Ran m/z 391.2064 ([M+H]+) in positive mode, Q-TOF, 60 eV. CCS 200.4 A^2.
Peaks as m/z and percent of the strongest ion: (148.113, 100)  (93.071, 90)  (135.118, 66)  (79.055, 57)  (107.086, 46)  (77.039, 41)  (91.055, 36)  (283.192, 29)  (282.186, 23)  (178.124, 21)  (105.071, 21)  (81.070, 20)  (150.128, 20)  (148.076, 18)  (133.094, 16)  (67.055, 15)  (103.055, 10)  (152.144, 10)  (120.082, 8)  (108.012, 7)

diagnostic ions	91.055 = benzyl/tropylium, 77.039 = phenyl
formula	C21H30N2O3S
rdbe	8
smiles	CC(C(=O)N1CC2CC3CC(C2)CC1C3)c1ccc(S(=O)(=O)N(C)C)cc1
